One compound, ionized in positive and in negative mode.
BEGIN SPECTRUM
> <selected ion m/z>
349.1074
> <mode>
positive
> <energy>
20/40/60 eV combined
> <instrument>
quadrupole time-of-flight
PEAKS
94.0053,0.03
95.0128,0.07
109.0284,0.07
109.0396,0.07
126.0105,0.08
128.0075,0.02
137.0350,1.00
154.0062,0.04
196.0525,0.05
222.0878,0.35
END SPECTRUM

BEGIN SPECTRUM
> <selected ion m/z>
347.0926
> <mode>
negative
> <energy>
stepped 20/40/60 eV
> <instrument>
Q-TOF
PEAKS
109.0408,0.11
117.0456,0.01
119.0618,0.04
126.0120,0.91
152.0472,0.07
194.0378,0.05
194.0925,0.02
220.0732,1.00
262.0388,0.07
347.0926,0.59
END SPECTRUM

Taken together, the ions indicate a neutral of 348.1001 from 349.1074 as [M+H]+, 348.0999 from 347.0926 as [M-H]-.
Formula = C16H17ClN4O3
Fragments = from the [M-H]- precursor, 220.0732 C10H10N3O3-, 194.0378 C10H9ClNO-, 152.0472 C6H6N3O2-, 126.0120 C6H5ClN-, 109.0408 C5H5N2O-
Smiles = Cn1nc(C(=O)NCCCC(=O)Nc2ccc(Cl)cc2)ccc1=O
